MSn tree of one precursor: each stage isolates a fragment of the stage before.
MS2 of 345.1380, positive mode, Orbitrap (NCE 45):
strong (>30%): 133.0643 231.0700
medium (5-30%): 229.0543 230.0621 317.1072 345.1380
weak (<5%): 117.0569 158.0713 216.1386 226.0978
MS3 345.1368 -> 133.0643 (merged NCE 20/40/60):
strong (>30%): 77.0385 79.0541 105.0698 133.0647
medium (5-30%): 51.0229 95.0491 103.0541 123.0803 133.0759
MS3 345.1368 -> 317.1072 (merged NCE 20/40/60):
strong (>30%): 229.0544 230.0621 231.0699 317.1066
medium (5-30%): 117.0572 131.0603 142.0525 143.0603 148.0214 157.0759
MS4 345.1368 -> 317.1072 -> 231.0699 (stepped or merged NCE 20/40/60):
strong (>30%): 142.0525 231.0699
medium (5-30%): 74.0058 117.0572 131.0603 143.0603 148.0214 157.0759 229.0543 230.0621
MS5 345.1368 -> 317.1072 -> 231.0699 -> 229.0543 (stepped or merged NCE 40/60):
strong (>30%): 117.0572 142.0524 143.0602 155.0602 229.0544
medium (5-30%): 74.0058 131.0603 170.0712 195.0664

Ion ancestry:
C17H21N4O2S+ -(C2H4)-> C15H17N4O2S+ -(C4H6O2)-> C11H11N4S+ -(H2)-> C11H9N4S+
Which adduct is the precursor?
[M+H]+
Molecular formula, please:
C17H20N4O2S
Resolved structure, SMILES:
CCOC(=O)C(CC)Sc1nnc(-c2c[nH]c3ccccc23)n1C
